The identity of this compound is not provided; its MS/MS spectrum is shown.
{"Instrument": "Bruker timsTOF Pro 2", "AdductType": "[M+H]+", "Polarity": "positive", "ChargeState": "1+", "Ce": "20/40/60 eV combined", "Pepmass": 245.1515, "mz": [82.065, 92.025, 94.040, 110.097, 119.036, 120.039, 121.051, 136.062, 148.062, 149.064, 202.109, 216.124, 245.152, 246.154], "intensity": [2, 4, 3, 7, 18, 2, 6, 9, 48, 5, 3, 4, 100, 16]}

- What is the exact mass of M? 244.1436
- Give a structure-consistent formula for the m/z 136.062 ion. C5H6N5+
- Lost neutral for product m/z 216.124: CH3N
- What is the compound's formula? C12H16N6
- Putative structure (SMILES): c1nc(N2CCC3(CCNC3)C2)c2[nH]cnc2n1
